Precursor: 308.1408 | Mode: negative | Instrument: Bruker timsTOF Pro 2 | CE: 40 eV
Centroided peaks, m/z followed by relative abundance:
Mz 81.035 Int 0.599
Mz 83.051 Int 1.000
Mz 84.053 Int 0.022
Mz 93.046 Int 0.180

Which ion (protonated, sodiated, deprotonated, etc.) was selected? [M-H]-. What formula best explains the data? C18H19N3O2. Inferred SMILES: O=C(Nc1ccncc1)C(c1ccccc1)N1CCCCC1=O.
